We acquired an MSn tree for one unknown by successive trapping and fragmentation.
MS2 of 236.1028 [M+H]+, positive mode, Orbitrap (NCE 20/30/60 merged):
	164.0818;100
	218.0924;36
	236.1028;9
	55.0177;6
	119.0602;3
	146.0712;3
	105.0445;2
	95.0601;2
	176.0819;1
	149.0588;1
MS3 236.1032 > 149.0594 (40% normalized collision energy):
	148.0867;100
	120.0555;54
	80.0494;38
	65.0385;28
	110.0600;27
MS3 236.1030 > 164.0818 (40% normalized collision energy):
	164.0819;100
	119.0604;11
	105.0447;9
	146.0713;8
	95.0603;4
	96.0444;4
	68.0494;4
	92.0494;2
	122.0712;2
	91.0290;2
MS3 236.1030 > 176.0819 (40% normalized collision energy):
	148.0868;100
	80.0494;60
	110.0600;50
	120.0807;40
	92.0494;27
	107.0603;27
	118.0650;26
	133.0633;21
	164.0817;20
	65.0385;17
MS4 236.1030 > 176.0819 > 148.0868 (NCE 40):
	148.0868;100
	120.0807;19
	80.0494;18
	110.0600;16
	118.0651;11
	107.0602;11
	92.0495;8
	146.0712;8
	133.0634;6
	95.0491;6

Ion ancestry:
C11H14N3O3+ -(C3H4O2)-> C8H10N3O+
C11H14N3O3+ -(C2H4O2)-> C9H10N3O+ -(CO)-> C8H10N3+
FORMULA	C11H13N3O3
SMILES	n1(CCC(=O)O)c(=O)cc(C)c2cn(C)nc21
